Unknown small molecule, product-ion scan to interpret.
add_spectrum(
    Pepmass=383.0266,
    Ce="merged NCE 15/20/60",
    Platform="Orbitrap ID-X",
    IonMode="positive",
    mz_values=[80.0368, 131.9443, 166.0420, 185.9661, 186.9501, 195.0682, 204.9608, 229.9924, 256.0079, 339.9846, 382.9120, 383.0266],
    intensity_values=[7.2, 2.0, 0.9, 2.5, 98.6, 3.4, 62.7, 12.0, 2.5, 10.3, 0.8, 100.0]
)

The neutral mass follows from [M+H]+ as 383.0266 - 1.0073 = 382.0193 Da.
Elemental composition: C15H16BrClN4O, -0.7 ppm, RDBE 9.
Identify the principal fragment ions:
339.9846 C13H12BrClN3O+, loss of C2H5N
229.9924 C7H9BrN3O+, loss of C8H8ClN
195.0682 C10H12ClN2+, loss of C5H5BrN2O
186.9501 C5H4BrN2O+, loss of C10H13ClN2
80.0368 C4H4N2+, loss of C11H13BrClN2O
Give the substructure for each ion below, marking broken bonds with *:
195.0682 *N1CCN(c2cccc(Cl)c2)CC1
186.9501 *C(=O)c1nn(C)cc1Br
80.0368 *c1cn(C)nc1*
Note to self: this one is Cn1cc(Br)c(C(=O)N2CCN(c3cccc(Cl)c3)CC2)n1, C15H16BrClN4O.
